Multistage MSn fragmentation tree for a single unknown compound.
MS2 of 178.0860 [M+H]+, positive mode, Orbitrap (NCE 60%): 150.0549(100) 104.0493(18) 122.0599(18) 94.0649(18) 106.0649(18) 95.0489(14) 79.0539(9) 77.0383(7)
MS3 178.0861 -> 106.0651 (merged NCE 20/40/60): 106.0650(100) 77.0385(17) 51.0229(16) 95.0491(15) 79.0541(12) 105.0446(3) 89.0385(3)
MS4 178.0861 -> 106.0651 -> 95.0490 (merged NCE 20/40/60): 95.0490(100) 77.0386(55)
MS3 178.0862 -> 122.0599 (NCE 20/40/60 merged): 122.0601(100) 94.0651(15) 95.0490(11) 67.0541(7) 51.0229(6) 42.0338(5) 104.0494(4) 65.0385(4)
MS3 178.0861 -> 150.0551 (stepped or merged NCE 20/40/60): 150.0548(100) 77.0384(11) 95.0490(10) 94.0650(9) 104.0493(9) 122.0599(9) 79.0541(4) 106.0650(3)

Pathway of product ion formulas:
C10H12NO2+ -(C3H4O2)-> C7H8N+
C10H12NO2+ -(C3H4O)-> C7H8NO+
C10H12NO2+ -(C2H4)-> C8H8NO2+
1. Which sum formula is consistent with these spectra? C10H11NO2
2. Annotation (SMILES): O=C(O)c1ccc2c(c1)CCCN2
